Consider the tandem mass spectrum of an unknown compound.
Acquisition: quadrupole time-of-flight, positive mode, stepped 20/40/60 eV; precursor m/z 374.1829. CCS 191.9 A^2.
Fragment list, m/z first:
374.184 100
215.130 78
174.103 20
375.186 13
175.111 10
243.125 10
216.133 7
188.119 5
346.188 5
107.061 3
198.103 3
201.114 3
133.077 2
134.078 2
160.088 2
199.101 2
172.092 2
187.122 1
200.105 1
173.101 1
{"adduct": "[M+H]+", "formula": "C18H23N5O4", "smiles": "Cc1cc(C)nc(-n2nc(C)c(CC(=O)N3CCOC(C(=O)O)C3)c2C)n1"}
